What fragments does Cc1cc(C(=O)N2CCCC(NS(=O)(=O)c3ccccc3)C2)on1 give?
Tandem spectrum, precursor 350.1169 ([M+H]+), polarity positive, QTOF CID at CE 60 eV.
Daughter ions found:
mz,intensity
77.039,17
82.029,100
84.081,12
97.011,3
110.024,79
